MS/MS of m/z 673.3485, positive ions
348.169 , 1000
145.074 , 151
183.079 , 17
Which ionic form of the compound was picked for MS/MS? [2M+Na]+. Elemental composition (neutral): C19H23N3O2. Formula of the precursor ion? C38H46N6NaO4+. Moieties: urea; benzene ring; pyridine. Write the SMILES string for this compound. CC1(C)CC(NC(=O)NCCc2ccccn2)c2ccccc2O1. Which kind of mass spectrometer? Bruker timsTOF Pro 2. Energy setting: 40 eV. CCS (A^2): 258.6.
